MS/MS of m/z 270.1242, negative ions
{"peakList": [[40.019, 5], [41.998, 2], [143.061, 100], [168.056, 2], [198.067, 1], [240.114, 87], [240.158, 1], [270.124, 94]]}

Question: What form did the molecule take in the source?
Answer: [M-H]-
Question: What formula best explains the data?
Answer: C15H17N3O2
Question: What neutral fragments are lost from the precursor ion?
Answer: CH2O (formaldehyde) to 240.114
Question: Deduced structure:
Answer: c1ccccc1-c1ncc(C(=O)NCC2(C)COC2)[nH]1
Question: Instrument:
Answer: Orbitrap ID-X
Question: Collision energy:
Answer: merged NCE 20/30/60
